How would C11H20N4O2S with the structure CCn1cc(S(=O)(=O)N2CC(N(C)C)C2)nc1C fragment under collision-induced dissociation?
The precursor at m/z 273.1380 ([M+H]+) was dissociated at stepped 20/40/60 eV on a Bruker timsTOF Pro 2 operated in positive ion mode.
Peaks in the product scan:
strong (>30%): 84.0815 [C5H10N+] 173.0383 [C6H9N2O2S+] 228.0804 [C9H14N3O2S+] 273.1385 [C11H21N4O2S+]
medium (5-30%): 99.0919 [C5H11N2+] 109.0767 [C6H9N2+] 202.0647 [C7H12N3O2S+]
CCS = 162.7
